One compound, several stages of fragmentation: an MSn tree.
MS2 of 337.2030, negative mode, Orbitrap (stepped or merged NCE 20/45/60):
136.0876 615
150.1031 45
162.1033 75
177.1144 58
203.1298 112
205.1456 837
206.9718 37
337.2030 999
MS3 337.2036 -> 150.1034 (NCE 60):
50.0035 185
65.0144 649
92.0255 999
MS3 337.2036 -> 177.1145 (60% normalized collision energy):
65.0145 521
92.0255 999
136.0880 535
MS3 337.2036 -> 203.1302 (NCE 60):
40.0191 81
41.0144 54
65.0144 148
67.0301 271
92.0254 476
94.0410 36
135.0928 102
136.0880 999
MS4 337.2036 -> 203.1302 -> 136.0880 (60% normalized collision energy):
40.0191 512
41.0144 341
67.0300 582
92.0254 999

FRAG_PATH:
C20H25N4O- -(C12H13NO)-> C8H12N3-
C20H25N4O- -(C11H12O)-> C9H13N4-
C20H25N4O- -(C9H10O)-> C11H15N4- -(C4H5N)-> C7H10N3-
1. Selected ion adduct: [M-H]-
2. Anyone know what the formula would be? C20H26N4O
3. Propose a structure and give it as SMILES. CC(C)c1nccc(NC2CCN(C(=O)CCc3ccccc3)C2)n1
